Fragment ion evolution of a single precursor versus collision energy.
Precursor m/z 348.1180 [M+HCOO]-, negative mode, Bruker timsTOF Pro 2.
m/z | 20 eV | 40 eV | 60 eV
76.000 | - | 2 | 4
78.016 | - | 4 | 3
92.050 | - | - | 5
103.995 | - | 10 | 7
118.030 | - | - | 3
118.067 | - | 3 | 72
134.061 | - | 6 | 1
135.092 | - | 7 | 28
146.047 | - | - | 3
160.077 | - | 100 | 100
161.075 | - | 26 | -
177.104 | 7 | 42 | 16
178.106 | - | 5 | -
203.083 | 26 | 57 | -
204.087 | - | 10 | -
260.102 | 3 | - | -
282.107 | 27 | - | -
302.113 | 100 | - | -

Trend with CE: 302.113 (C13H15F3N3O2-) dominant early, 160.077 (C10H10NO-) dominant late.
1. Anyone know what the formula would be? C13H16F3N3O2
2. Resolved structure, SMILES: CC(=O)Nc1cccc(C(C)NC(=O)NCC(F)(F)F)c1
